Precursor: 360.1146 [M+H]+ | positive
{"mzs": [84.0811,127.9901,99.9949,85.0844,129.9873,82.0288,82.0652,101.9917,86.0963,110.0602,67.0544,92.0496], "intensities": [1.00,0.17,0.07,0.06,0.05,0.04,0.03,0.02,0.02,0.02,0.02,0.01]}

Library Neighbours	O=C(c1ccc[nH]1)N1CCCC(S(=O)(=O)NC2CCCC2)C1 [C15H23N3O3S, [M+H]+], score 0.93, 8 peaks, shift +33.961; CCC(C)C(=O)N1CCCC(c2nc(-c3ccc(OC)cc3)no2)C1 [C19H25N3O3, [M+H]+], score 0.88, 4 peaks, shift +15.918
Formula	C15H22ClN3O3S
Fragments	127.9901 C5H3ClNO+, 99.9949 C4H3ClN+, 84.0811 C5H10N+, 82.0652 C5H8N+, 82.0288 C4H4NO+
Name	1-(4-chloro-1H-pyrrole-2-carbonyl)-N-cyclopentylpiperidine-3-sulfonamide
Smiles	O=C(c1cc(Cl)c[nH]1)N1CCCC(S(=O)(=O)NC2CCCC2)C1
Instrument	Bruker timsTOF Pro 2
Collision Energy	60 eV
Ccs	183.4
